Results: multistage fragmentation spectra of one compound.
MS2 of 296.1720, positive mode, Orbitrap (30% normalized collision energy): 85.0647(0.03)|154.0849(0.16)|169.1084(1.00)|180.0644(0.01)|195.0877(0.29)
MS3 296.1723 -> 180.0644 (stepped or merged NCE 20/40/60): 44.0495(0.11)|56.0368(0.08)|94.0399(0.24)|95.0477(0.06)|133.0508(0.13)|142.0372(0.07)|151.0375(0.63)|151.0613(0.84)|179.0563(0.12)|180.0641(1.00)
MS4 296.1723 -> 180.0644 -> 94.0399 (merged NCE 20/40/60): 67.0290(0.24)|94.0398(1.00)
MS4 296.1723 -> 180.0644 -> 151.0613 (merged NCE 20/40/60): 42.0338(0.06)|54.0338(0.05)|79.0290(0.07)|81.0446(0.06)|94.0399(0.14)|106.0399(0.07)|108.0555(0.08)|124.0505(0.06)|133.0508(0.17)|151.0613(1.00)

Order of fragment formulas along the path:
C13H22N5O3+ -(C6H14NO)-> C7H8N4O2+ -(C3H4NO2)-> C4H4N3+
C13H22N5O3+ -(C6H14NO)-> C7H8N4O2+ -(CHO)-> C6H7N4O+
adduct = [M+H]+
formula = C13H21N5O3
smiles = COc1ncnc(N(C)C)c1NC(=O)NC1(C)CCOC1
